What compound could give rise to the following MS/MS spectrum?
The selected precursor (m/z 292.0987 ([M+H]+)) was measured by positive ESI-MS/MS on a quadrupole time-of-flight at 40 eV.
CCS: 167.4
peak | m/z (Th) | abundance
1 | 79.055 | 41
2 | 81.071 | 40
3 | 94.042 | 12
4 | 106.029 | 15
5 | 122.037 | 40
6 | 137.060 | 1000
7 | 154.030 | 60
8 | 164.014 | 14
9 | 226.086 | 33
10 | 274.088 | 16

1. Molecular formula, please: C15H14FNO4
2. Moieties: carboxylic acid, amide, benzene ring, furan, aryl fluoride
3. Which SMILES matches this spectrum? CCc1cc(C)c(C(=O)Nc2cc(C(=O)O)ccc2F)o1
